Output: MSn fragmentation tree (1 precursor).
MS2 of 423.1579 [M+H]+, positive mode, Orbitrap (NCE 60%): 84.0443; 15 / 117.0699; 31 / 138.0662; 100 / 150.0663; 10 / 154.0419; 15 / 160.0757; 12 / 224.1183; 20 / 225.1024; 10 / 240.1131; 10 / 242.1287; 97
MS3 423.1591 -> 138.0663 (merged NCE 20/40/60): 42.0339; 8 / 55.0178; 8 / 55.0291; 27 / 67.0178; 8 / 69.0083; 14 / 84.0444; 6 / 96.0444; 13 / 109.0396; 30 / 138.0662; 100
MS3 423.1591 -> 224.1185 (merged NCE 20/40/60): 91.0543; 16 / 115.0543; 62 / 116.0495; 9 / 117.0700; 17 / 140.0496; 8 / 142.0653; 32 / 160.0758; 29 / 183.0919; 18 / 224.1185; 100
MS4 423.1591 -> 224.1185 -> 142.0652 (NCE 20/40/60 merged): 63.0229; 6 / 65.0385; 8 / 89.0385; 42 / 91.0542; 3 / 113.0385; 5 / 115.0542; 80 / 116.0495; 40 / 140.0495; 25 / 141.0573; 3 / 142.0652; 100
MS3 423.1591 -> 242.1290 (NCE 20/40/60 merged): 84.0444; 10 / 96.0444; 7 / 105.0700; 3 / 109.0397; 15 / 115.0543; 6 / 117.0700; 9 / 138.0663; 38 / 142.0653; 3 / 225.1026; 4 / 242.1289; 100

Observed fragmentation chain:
C23H24ClN4O2+ -(C17H16ClNO)-> C6H8N3O+
C23H24ClN4O2+ -(C9H10ClNO2)-> C14H14N3+
C23H24ClN4O2+ -(C9H8ClNO)-> C14H16N3O+
Q: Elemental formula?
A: C23H23ClN4O2
Q: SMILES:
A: Cc1ccc(NC(=O)COc2cc(C)nc(N3CCc4ccccc4C3)n2)c(Cl)c1
